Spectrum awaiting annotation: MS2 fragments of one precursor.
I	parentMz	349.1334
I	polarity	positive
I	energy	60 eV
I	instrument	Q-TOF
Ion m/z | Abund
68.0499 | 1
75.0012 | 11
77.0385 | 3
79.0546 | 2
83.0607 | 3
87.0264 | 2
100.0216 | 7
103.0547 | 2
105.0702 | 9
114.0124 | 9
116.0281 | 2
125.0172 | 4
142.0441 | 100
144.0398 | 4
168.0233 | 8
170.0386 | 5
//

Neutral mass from [M+H]+: 349.1334 - 1.0073 = 348.1261 Da.
86 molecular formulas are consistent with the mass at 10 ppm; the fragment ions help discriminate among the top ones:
C16H20N4O3S +1.5 ppm, 100%
C13H21FN4O4S -1.8 ppm, 100%
C10H21N8O2PS +4.4 ppm, 100%
Result: C16H20N4O3S (+1.5 ppm, RDBE 9). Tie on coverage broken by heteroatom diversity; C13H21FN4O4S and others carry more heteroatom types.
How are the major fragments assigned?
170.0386 C6H8N3OS+, loss of C10H13NO2
168.0233 C6H6N3OS+, loss of C10H15NO2
142.0441 C5H8N3S+, loss of C11H13NO3
125.0172 C5H5N2S+, loss of C11H16N2O3
114.0124 C3H4N3S+, loss of C13H17NO3
105.0702 C8H9+, loss of C8H12N4O3S
Fragments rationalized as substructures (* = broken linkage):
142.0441 *CCCc1nnc(N*)s1
125.0172 *CCCc1nnc(*)s1
114.0124 *Cc1nnc(N*)s1
105.0702 *C(C)c1ccccc1
What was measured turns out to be COC(=O)CCCc1nnc(NC(=O)NC(C)c2ccccc2)s1, i.e. C16H20N4O3S.
